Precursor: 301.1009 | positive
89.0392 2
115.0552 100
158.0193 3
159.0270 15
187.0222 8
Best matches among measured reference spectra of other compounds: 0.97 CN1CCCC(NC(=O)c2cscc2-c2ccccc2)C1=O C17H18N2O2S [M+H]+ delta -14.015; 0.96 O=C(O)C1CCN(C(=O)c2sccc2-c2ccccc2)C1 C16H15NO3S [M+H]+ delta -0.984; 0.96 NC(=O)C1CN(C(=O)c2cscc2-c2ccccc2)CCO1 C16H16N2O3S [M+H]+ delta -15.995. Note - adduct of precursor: [M+H]+. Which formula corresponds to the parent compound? C16H16N2O2S. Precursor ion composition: C16H17N2O2S+. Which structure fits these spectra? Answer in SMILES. CN1CCN(C(=O)c2cscc2-c2ccccc2)CC1=O. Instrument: Bruker timsTOF Pro 2. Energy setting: 60 eV. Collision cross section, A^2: 166.6.
